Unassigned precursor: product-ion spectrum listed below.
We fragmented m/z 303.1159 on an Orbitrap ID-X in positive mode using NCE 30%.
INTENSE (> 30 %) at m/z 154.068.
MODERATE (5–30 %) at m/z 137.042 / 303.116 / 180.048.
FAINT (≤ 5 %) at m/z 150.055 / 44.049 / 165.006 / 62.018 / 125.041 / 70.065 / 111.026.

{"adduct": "[M+H]+", "precursor_ion": "C16H19N2O2S+", "fragments": "180.048 C9H10NOS+, 154.068 C8H12NS+, 137.042 C8H9S+", "formula": "C16H18N2O2S", "smiles": "COc1cccc(NC(=O)N2CCC(c3cccs3)C2)c1", "name": "N-(3-methoxyphenyl)-3-(thiophen-2-yl)pyrrolidine-1-carboxamide"}
